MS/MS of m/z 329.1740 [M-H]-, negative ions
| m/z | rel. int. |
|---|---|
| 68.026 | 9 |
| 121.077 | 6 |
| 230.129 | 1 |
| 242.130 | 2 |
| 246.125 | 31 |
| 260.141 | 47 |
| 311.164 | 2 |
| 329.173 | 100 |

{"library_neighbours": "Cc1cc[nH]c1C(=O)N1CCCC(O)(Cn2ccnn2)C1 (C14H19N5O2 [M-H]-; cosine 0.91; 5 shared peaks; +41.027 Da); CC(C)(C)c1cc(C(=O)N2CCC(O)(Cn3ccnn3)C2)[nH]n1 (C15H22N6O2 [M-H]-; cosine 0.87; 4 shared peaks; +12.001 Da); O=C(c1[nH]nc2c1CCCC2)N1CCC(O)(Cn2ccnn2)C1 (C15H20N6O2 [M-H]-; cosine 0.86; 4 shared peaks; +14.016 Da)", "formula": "C16H22N6O2", "fragments": "260.141 C14H18N3O2-; 246.125 C13H16N3O2-; 121.077 C7H9N2-; 68.026 C2H2N3-", "groups": "amide, alcohol, piperidine, pyrazole", "smiles": "O=C(c1[nH]nc2c1CCCC2)N1CCCC(O)(Cn2ccnn2)C1", "instrument": "Bruker timsTOF Pro 2", "collision_energy": "stepped 20/40/60 eV", "ccs": "179.6"}
